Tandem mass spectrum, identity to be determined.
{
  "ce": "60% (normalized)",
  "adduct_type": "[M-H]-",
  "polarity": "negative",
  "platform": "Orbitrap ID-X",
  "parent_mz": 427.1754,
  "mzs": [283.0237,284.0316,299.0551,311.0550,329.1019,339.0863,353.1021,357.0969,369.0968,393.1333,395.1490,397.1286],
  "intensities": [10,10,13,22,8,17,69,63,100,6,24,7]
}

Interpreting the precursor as [M-H]- gives M = 427.1754 + 1.0073, i.e. 428.1827 Da.
5 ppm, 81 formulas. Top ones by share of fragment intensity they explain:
C20H32F4OS2 -0.9 ppm, 98%
C22H30F2O4S -1.4 ppm, 100%
C12H29ClN10O3S -1.5 ppm, 100%
C24H28O7 -1.9 ppm, 98%
Tie-break: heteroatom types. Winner C24H28O7 (-1.9 ppm, RDBE 11); runner-up C22H30F2O4S needs more element kinds.
Main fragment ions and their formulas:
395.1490 C23H23O6-, loss of methanol (CH4O)
357.0969 C19H17O7-, loss of C5H10
353.1021 C20H17O6-, loss of C4H10O
339.0863 C19H15O6-, loss of C5H12O
329.1019 C18H17O6-, loss of C6H10O
311.0550 C17H11O6-, loss of C7H16O
299.0551 C16H11O6-, loss of C8H16O
284.0316 C15H8O6-, loss of C9H19O
283.0237 C15H7O6-, loss of C9H20O
Substructure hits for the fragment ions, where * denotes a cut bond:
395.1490 *c1c(O)cc2oc3cc(O)c(CCC(C)(C)O)c(O)c3c(=O)c2c1CC=C(C)C
357.0969 *c1c(OC)c(O)cc2oc3cc(O)c(CCC(C)(C)O)c(O)c3c(=O)c12
353.1021 *Cc1c(O)cc2oc3cc(O)c(OC)c(CC=C(C)C)c3c(=O)c2c1O
339.0863 *c1c(O)cc2oc3cc(O)c(OC)c(CC=C(C)C)c3c(=O)c2c1O
Confirmed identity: Cratoxylone, C24H28O7, c1(CC=C(C)C)c(OC)c(O)cc2oc3cc(O)c(CCC(C)(C)O)c(O)c3c(=O)c12
What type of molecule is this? Organoheterocyclic compounds > Benzopyrans
